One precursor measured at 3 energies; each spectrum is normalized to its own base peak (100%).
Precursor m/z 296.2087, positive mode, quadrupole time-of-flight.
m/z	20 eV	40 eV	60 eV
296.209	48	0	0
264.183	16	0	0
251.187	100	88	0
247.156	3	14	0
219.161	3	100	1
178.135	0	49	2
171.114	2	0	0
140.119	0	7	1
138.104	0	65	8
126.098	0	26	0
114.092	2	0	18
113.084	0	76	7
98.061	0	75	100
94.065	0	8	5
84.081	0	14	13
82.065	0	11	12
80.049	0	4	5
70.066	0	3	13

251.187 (C13H23N4O+) rules the low-energy spectrum, and 98.061 (C5H8NO+) rules the high-energy one.
Ionized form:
[M+H]+
State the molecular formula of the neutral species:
C14H25N5O2
Elucidated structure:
COCC1(C(N)=O)CCCN1Cc1n[nH]c(C(C)(C)C)n1
